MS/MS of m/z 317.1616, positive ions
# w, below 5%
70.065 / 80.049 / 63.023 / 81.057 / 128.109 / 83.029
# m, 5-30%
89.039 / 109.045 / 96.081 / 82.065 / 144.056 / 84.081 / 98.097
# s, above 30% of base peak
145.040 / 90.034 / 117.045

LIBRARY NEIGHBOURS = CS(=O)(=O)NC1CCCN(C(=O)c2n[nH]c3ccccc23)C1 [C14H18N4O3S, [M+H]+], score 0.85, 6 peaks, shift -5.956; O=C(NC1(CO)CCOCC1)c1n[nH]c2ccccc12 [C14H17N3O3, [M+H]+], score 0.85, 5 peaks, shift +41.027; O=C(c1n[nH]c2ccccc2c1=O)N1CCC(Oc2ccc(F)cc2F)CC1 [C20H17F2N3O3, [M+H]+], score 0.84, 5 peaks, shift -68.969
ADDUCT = [M+H]+
FORMULA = C16H20N4O3
FRAGMENTS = 145.040 C8H5N2O+; 144.056 C8H6N3+; 117.045 C7H5N2+; 98.097 C6H12N+; 96.081 C6H10N+; 90.034 C6H4N+; 84.081 C5H10N+; 82.065 C5H8N+
RDBE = 9
SMILES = COCC(=O)N1CCC(NC(=O)c2n[nH]c3ccccc23)CC1
INSTRUMENT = Bruker timsTOF Pro 2
COLLISION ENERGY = 60 eV
CCS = 174.5
